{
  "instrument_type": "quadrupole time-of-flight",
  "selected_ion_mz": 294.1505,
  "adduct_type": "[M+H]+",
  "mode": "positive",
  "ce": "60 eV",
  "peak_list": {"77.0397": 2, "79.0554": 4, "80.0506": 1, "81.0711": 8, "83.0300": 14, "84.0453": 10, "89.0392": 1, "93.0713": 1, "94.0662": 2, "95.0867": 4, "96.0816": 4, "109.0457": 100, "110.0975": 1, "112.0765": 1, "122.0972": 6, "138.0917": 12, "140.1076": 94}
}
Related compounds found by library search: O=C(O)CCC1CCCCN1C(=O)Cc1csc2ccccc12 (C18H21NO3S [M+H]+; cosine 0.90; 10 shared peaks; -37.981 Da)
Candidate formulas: C9H20FN7OS (-0.6 ppm), C16H20FNO3 (+1.7 ppm), C11H20F5NO2 (+6.2 ppm), C9H17F2N7O2 (+7.0 ppm), C9H23N7S2 (-8.2 ppm); 18 CHNOPSFCl formulas within 10 ppm
What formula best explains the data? C16H20FNO3
What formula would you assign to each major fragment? 140.1076 C8H14NO+, 138.0917 C8H12NO+, 109.0457 C7H6F+
Seeing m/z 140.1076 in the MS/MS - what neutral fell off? C8H7FO2
Any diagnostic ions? 109.0457 = fluorobenzyl
SMILES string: O=C(O)CCC1CCCCN1C(=O)Cc1ccc(F)cc1
Record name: 3-{1-[2-(4-fluorophenyl)acetyl]piperidin-2-yl}propanoic acid
